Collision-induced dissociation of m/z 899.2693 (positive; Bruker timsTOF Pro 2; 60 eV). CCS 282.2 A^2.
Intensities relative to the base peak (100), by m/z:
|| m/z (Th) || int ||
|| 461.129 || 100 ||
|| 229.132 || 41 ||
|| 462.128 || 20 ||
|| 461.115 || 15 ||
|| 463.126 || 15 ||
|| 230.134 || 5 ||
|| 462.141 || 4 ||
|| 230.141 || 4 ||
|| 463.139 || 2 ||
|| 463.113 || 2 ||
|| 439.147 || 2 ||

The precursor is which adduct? [2M+Na]+. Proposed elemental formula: C19H26N4O4S2. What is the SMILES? CCN(Cc1ccc(C(=O)N(C)C)cc1)C(=O)NCc1ccc(S(=O)(=O)NC)s1.
